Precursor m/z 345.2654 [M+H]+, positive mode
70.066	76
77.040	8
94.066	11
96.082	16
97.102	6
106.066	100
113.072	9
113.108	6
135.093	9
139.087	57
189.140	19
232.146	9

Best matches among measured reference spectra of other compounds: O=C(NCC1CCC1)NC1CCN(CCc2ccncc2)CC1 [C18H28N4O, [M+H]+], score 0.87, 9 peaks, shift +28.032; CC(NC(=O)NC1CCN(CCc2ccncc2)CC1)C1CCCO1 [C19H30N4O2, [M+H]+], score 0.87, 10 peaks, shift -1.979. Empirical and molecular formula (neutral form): C20H32N4O. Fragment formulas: 189.140 C12H17N2+; 139.087 C7H11N2O+; 106.066 C7H8N+; 96.082 C6H10N+; 70.066 C4H8N+. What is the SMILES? C(CN1CCC(NC(=O)NC2CCCCCC2)CC1)c1ccncc1. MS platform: Bruker timsTOF Pro 2. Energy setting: 60 eV. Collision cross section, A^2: 185.7.
